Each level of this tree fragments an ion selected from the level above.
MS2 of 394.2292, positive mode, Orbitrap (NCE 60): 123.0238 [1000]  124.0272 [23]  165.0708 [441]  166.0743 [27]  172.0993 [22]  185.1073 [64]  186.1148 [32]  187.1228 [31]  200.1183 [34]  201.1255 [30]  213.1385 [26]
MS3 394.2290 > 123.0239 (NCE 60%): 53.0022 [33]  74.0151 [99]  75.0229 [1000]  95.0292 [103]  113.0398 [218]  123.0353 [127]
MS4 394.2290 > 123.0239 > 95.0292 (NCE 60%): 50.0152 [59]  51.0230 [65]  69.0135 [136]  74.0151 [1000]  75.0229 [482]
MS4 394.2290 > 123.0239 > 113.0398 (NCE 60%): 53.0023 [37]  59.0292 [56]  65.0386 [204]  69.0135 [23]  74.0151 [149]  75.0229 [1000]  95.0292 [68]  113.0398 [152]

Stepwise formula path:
C24H29FN3O+ -(C17H25N3)-> C7H4FO+ -(CO)-> C6H4F+
Ionization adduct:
[M+H]+
Deduce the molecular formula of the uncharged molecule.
C24H28FN3O
Predicted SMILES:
CN1CCN2c3c(cccc31)C1CN(CCCC(=O)c3ccc(F)cc3)CCC12
Name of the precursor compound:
lumateperone
